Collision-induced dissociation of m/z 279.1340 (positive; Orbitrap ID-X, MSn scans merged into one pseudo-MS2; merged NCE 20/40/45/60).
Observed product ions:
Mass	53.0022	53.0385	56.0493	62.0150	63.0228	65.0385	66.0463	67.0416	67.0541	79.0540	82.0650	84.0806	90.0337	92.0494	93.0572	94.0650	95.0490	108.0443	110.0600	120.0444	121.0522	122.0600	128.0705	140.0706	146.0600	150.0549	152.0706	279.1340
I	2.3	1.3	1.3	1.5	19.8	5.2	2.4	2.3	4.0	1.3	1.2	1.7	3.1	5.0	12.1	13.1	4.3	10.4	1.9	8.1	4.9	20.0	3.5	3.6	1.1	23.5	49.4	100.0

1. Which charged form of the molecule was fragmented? [M+H]+
2. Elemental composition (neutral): C14H18N2O4
3. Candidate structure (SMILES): COCc1cncc(C(=O)N2CCCC(C(=O)O)C2)c1
